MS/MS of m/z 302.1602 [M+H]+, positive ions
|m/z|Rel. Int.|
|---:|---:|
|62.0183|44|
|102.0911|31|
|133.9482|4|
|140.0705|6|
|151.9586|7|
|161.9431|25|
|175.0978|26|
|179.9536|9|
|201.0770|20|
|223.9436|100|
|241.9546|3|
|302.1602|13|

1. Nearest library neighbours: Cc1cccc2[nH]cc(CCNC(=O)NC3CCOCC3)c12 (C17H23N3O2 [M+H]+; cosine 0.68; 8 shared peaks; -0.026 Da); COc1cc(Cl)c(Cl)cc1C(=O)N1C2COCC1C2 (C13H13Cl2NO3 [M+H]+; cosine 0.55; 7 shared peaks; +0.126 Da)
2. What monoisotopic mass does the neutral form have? 301.1539
3. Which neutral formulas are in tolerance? C15H27NOS2 (-1.6 ppm), C12H25F2NO3S (+2.0 ppm), C11H24FNO7 (-2.5 ppm), C15H19N5O2 (-3.2 ppm), C7H21ClFN9O (-4.1 ppm); 13 CHNOPSFCl formulas within 5 ppm
4. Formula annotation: C15H19N5O2
5. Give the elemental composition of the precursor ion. C15H20N5O2+
6. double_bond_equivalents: 9
7. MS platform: Orbitrap ID-X
8. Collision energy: NCE 20
